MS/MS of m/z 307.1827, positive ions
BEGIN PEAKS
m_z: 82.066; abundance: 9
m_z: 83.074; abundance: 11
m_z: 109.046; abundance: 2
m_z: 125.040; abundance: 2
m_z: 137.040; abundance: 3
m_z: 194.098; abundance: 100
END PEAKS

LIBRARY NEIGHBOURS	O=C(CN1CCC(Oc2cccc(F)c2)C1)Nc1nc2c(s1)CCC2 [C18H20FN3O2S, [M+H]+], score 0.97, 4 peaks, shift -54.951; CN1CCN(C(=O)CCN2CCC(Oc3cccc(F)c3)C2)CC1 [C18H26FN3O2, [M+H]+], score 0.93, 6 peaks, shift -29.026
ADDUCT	[M+H]+
FORMULA	C17H23FN2O2
PRECURSOR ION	C17H24FN2O2+
SMILES	O=C(CN1CCC(Oc2cccc(F)c2)C1)N1CCCCC1
INSTRUMENT	Bruker timsTOF Pro 2
COLLISION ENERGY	40 eV
CCS	177.1
